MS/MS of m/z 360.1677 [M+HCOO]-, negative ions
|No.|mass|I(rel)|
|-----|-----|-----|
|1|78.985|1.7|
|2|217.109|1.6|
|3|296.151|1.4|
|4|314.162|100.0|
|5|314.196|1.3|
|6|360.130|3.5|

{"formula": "C16H21N5O2", "fragments": "314.162 C16H20N5O2-", "smiles": "CC(C)C(NC(=O)C1CCCC(=O)N1)c1nnc2ccccn12", "instrument": "Orbitrap ID-X", "collision_energy": "NCE 20"}
